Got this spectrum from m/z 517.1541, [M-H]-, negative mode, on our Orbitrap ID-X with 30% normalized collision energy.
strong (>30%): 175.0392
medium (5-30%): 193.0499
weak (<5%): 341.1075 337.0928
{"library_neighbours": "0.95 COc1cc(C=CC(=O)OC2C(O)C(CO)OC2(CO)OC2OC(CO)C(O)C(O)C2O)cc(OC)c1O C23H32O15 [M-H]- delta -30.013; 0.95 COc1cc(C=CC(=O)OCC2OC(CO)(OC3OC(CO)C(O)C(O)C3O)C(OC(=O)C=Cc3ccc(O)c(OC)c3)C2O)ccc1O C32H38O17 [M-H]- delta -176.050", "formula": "C22H30O14", "fragments": "341.1075 C12H21O11-, 337.0928 C16H17O8-, 193.0499 C10H9O4-, 175.0392 C10H7O3-", "neutral_losses": "C10H8O3 (a feruloyl unit) to 341.1075; C6H12O6 (a hexose) to 337.0928", "class": "Cinnamic acids and derivatives / Hydroxycinnamic acids and derivatives", "smiles": "COc1cc(C=CC(=O)OC2C(O)C(CO)OC2(CO)OC2OC(CO)C(O)C(O)C2O)ccc1O", "name": "Sibiricose A5", "reported_from": "Polygala tenuifolia, Polygala sibirica, Polygala arillata"}
